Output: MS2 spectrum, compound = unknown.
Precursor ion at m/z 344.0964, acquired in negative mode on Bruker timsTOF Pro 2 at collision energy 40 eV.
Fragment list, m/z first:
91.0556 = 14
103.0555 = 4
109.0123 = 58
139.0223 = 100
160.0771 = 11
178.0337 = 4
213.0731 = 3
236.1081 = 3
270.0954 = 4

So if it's [M-H]-, the molecule itself is 344.0964 + 1.0073 = 345.1037 Da.
Mass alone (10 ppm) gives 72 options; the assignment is C18H19NO4S, error +0.6 ppm, RDBE 10.
Interpretation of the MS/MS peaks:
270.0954 C16H16NOS-, loss of C2H2O3
178.0337 C9H8NOS-, loss of C9H10O3
160.0771 C10H10NO-, loss of C8H8O3S
139.0223 C7H7OS-, loss of C11H11NO3
109.0123 C6H5S-, loss of C12H13NO4
103.0555 C8H7-, loss of C10H11NO4S
91.0556 C7H7-, loss of C11H11NO4S
Identified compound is 2-(N-methyl-1-{4H,6H,7H-thieno[3,2-c]pyran-2-yl}formamido)-3-phenylpropanoic acid; C18H19NO4S; CN(C(=O)c1cc2c(s1)CCOC2)C(Cc1ccccc1)C(=O)O
